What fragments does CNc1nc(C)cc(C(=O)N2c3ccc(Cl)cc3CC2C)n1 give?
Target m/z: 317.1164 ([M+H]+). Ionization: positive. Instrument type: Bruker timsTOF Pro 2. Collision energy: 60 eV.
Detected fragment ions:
95.0610:100[C5H7N2+] 81.0457:74 122.0719:45[C6H8N3+] 152.0272:15[C8H7ClN+] 117.0582:13[C8H7N+] 78.0350:11[C5H4N+] 68.0507:7[C4H6N+] 124.0876:5[C6H10N3+]
Collision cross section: 181.3
